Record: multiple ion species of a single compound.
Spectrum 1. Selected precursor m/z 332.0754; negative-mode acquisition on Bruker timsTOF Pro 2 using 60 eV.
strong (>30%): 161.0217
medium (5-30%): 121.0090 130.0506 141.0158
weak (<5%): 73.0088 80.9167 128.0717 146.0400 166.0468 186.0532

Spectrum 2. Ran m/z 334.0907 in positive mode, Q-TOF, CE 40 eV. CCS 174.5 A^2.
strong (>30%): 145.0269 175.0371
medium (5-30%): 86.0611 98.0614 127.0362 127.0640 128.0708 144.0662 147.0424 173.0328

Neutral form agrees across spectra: 333.0827 from 332.0754 as [M-H]-, 333.0834 from 334.0907 as [M+H]+.
MolecularFormula: C14H14F3NO5
Give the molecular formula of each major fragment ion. from the [M+H]+ precursor, 175.0371 C8H6F3O+, 147.0424 C7H6F3+, 145.0269 C7H4F3+, 98.0614 C5H8NO+, 86.0611 C4H8NO+
Report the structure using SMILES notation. O=C(O)C1CN(C(=O)COc2ccc(C(F)(F)F)cc2)CCO1
